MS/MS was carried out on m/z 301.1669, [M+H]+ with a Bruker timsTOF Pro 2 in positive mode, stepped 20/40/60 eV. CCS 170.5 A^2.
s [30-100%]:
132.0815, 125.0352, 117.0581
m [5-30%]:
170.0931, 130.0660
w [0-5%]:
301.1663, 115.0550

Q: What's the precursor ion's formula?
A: C16H21N4O2+
Q: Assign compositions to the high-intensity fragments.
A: 132.0815 C9H10N+; 125.0352 C5H5N2O2+; 117.0581 C8H7N+
Q: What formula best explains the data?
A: C16H20N4O2
Q: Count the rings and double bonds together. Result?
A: 9
Q: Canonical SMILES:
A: CCN(C(=O)c1cc(O)n(C)n1)C1CCCc2cccnc21
Q: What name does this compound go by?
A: N-ethyl-5-hydroxy-1-methyl-N-(5,6,7,8-tetrahydroquinolin-8-yl)-1H-pyrazole-3-carboxamide
